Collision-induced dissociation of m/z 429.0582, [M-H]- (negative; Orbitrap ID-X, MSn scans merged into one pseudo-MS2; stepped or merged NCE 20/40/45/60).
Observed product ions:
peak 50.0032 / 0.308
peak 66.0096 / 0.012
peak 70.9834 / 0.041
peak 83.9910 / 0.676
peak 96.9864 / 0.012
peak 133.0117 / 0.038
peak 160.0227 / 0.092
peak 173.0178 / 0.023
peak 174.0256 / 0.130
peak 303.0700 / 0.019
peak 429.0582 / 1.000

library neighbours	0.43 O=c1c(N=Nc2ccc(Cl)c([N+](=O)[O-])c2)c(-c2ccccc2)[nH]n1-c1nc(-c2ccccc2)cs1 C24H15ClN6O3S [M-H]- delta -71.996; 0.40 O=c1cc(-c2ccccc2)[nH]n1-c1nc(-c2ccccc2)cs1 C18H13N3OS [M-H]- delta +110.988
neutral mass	430.0671
formula	C21H14N6OS2
fragments	160.0227 C9H6NS-; 83.9910 C3H2NS-
name	BTSA1
smiles	O=c1c(N=Nc2nccs2)c(-c2ccccc2)[nH]n1-c1nc(-c2ccccc2)cs1
